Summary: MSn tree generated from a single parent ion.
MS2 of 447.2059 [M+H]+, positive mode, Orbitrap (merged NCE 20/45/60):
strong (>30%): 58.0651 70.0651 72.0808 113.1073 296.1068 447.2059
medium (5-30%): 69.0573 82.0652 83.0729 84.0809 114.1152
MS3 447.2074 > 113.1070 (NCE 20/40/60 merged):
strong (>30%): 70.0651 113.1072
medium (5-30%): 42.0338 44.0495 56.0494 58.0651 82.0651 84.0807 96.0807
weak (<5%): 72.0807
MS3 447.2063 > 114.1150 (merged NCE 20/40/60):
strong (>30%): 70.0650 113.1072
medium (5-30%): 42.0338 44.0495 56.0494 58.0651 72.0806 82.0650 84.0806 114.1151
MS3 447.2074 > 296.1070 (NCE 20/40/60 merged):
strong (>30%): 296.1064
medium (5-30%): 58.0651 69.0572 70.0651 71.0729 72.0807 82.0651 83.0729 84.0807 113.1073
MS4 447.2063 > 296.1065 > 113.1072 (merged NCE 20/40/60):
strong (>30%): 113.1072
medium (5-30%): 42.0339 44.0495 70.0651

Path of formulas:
C22H31N4O4S+ -(C16H18N2O4S)-> C6H13N2+
C22H31N4O4S+ -(C16H17N2O4S)-> C6H14N2+
C22H31N4O4S+ -(C9H13NO)-> C13H18N3O3S+ -(C7H5NO3S)-> C6H13N2+
1. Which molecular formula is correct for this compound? C22H30N4O4S
2. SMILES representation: c1ccc(S(=O)(=O)N2CCCN(C)CC2)cc1NC(=O)NCCOc1ccccc1C
